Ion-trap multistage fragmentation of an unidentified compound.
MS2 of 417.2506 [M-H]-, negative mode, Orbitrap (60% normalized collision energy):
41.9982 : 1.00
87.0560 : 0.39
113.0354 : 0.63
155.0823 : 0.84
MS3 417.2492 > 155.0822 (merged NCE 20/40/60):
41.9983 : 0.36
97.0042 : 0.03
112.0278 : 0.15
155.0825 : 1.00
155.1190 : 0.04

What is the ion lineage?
C22H33N4O4- -(C15H22N2O2)-> C7H11N2O2-
Formula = C22H34N4O4
Smiles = CC=CC=CC=CC(=O)N(C)C(C(=O)NC(C)C(=O)N1CCCC1C(N)=O)C(C)C
